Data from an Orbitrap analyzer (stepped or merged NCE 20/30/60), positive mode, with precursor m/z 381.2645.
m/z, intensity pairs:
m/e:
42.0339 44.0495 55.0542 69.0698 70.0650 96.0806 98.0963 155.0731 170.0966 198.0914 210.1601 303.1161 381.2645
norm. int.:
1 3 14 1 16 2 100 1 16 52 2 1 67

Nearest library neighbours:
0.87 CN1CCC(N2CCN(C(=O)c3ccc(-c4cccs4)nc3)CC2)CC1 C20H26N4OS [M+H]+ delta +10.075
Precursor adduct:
[M+H]+
Neutral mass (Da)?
380.2576
Elemental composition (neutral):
C23H32N4O
Notes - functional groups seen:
amide; tertiary amine; benzene ring; piperidine; piperazine
Compound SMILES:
c1(C(=O)N2CCN(C3CCN(C)CC3)CC2)cc(-c2ccc(C)cc2)cn1C
Name:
1-[1-METHYL-4-(4-METHYLPHENYL)-1H-PYRROLE-2-CARBONYL]-4-(1-METHYLPIPERIDIN-4-YL)PIPERAZINE
